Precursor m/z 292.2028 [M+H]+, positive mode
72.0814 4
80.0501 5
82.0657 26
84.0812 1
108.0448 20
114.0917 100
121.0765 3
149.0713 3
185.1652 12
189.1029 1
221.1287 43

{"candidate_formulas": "C9H25N9S (+0.6 ppm), C16H25N3O2 (+2.9 ppm), C15H30ClNO2 (-3.4 ppm), C11H26ClN7 (+5.8 ppm), C11H23F2N7 (-9.5 ppm); 9 CHNOPSFCl formulas within 10 ppm", "formula": "C16H25N3O2", "precursor_ion": "C16H26N3O2+", "fragments": "221.1287 C12H17N2O2+; 114.0917 C6H12NO+; 82.0657 C5H8N+", "neutral_losses": "C4H9N (pyrrolidine) to 221.1287", "smiles": "COC1CC(CN2CCCC2)N(C(=O)c2[nH]ccc2C)C1", "instrument": "Bruker timsTOF Pro 2", "collision_energy": "40 eV", "ccs": "170.9"}
